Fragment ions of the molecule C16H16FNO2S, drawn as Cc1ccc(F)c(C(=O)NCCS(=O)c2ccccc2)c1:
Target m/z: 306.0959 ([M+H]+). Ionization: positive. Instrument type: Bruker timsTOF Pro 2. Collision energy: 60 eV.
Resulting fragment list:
Strong at m/z 109.0457 [C7H6F+] 137.0403 [C8H6FO+].
Medium at m/z 83.0305.
Weak at m/z 89.0396 180.0832.
Ion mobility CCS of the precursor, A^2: 167.3
